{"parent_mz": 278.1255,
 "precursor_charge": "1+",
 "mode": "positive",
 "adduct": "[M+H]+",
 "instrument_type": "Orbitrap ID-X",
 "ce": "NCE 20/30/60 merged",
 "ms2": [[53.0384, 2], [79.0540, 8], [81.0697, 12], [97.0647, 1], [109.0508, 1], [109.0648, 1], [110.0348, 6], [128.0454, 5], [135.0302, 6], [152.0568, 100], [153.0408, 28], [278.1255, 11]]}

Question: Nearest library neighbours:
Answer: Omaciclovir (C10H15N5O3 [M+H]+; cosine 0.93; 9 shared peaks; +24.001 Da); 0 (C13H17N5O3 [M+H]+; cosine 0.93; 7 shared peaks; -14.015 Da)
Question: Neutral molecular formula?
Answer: C12H15N5O3
Question: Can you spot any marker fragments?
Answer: 152.0568 = protonated guanine
Question: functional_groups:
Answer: alcohol, imidazole, pyrimidine
Question: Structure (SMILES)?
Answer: C=C1C(CO)C(O)CC1n1cnc2c(=O)nc(N)[nH]c21
Question: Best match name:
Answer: Entecavir
